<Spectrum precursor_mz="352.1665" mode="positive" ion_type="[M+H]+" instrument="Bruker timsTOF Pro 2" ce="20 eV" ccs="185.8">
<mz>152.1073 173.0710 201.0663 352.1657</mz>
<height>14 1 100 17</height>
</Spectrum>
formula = C20H21N3O3
precursor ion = C20H22N3O3+
smiles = Cc1ccc(OCCNC(=O)CCc2nc3ccccc3c(=O)[nH]2)cc1
name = N-[2-(4-methylphenoxy)ethyl]-3-(4-oxo-3,4-dihydroquinazolin-2-yl)propanamide
